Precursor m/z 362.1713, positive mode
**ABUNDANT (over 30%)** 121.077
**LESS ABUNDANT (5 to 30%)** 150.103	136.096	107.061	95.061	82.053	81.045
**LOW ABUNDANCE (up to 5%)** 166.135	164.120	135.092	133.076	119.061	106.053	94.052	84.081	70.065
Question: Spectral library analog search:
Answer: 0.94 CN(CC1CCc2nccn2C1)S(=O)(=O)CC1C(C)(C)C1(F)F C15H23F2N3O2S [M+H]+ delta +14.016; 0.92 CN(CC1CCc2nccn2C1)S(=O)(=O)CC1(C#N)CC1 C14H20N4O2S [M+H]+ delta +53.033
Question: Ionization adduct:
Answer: [M+H]+
Question: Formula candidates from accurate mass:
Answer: C16H25F2N3O2S (+1.3 ppm), C11H29ClN5O4P (-1.5 ppm), C14H30F2NO3PS (-3.3 ppm); 66 CHNOPSFCl formulas within 10 ppm
Question: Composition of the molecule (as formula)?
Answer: C16H25F2N3O2S
Question: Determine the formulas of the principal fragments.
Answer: 121.077 C7H9N2+; 107.061 C6H7N2+; 95.061 C5H7N2+; 84.081 C5H10N+; 82.053 C4H6N2+; 81.045 C4H5N2+
Question: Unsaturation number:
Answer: 5
Question: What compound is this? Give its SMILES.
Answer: CN(CC1CCc2nccn2C1)S(=O)(=O)CC1CCCCC1(F)F
Question: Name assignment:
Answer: 1-(2,2-difluorocyclohexyl)-N-({5H,6H,7H,8H-imidazo[1,2-a]pyridin-6-yl}methyl)-N-methylmethanesulfonamide
Question: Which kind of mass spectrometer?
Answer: Bruker timsTOF Pro 2
Question: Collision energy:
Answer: 60 eV
Question: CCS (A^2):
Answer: 182.4
